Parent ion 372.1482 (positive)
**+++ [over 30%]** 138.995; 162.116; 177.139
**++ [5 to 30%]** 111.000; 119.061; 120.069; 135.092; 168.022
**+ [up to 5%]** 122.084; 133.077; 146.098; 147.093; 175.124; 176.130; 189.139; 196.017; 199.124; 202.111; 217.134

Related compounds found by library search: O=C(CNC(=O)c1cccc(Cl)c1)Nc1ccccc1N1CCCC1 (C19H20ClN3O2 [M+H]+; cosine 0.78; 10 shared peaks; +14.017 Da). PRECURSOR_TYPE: [M+H]+. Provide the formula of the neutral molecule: C20H22ClN3O2. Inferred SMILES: c1ccc(Cl)cc1C(=O)NCC(=O)N1CC(C)CN(C)c2ccccc21. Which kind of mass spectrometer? Bruker timsTOF Pro 2. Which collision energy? 40 eV. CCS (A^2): 188.1.
